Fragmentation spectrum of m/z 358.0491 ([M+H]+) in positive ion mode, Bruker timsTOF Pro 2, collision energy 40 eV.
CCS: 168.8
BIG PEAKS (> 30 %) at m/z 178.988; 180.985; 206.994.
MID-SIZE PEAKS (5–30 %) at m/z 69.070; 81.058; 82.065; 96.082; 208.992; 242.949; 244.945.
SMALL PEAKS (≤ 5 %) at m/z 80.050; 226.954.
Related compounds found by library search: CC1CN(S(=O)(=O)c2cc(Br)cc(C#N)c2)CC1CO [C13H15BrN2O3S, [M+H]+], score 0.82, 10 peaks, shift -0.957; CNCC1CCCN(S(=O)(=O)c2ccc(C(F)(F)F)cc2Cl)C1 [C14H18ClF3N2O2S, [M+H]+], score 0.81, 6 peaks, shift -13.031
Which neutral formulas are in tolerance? C13H15ClF3NO3S (+1.4 ppm), C10H14Cl2FN5O4 (+3.2 ppm), C12H12F4NO5P (+8.1 ppm), C11H17ClFN3O3S2 (+9.6 ppm); 131 CHNOPSFCl formulas within 10 ppm
Elemental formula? C13H15ClF3NO3S
How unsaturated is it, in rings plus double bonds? 5
Translate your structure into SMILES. CC1CN(S(=O)(=O)c2ccc(C(F)(F)F)cc2Cl)CC1CO
